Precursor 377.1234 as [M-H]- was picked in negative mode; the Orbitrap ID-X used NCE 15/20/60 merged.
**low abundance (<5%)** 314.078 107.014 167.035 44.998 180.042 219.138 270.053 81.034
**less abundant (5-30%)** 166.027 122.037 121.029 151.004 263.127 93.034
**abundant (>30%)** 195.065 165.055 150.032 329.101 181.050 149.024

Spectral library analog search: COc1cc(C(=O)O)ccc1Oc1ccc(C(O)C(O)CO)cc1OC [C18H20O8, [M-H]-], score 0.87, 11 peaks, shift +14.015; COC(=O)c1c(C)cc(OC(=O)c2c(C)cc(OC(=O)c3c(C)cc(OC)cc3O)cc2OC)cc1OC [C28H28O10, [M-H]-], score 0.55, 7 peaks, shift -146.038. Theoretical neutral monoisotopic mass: 378.1315. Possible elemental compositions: C19H21F2N2O2P (-0.5 ppm), C19H22O8 (-2.1 ppm), C23H22O3S (+4.5 ppm); 64 CHNOPSFCl formulas within 5 ppm. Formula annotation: C19H22O8. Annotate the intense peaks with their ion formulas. 195.065 C10H11O4-, 165.055 C9H9O3-, 150.032 C8H6O3-. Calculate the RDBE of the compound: 9. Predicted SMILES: Oc1ccc(C(O)C(CO)Oc2ccc(C(=O)OC)cc2OC)cc1OC.
